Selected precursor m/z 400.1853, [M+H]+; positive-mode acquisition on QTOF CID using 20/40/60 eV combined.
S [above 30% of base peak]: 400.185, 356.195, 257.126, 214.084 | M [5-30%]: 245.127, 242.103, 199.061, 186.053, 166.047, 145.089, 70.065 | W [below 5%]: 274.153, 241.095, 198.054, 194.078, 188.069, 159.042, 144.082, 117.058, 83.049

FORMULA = C19H24F3N3O3
GROUPS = carboxylic acid, amide, tertiary amine, aniline nitrogen, benzene ring, piperazine, trifluoromethyl
SMILES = CN1CCN(c2ccc(C(F)(F)F)cc2CNC(=O)C2(C(=O)O)CCC2)CC1
